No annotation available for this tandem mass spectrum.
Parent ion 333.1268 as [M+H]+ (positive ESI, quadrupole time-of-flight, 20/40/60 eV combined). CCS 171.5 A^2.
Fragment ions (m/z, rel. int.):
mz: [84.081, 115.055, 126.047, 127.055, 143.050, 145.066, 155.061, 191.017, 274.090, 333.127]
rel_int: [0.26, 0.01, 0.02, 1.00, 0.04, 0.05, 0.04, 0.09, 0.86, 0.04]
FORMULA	C17H20N2O3S
SMILES	CNC(=O)C1CCCCN1S(=O)(=O)c1cccc2ccccc12
